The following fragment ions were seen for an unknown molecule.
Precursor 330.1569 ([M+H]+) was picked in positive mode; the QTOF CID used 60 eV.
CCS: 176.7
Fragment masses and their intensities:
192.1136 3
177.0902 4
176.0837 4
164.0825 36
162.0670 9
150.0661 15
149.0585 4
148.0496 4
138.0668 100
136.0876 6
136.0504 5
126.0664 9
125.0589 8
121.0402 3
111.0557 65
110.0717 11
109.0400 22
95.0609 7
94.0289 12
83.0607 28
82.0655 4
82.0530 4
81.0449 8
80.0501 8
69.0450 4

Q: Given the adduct [M+H]+, what is the neutral mass? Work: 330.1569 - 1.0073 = 329.1496 Da.
Got 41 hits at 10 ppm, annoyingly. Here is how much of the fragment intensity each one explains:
C13H20FN5O4 -0.9 ppm, 100%
C14H24N3O4P -2.5 ppm, 100%
C16H19N5O3 +2.5 ppm, 100%
C11H20ClN9O +5.1 ppm, 100%
C21H19N3O -9.7 ppm, 100%
C16H19N5O3 and C21H19N3O tie on the fragments. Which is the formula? C16H19N5O3 (+2.5 ppm, RDBE 10).
Main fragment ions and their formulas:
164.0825 C8H10N3O+, loss of C8H10N2O2
150.0661 C7H8N3O+, loss of C9H12N2O2
138.0668 C6H8N3O+, loss of C10H12N2O2
126.0664 C5H8N3O+, loss of C11H12N2O2
111.0557 C5H7N2O+, loss of C11H13N3O2
110.0717 C5H8N3+, loss of C11H12N2O3
109.0400 C5H5N2O+, loss of C11H15N3O2
94.0289 C5H4NO+, loss of C11H16N4O2
83.0607 C4H7N2+, loss of C12H13N3O3
Here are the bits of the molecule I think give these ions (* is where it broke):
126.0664 *N(*)c1nccn(C)c1=O
111.0557 *c1nccn(C)c1=O
109.0400 *c1nccn(C)c1=O
94.0289 *c1ncccc1O
Match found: C16H19N5O3 / Cn1ccnc(N2CCC(NC(=O)c3ncccc3O)CC2)c1=O
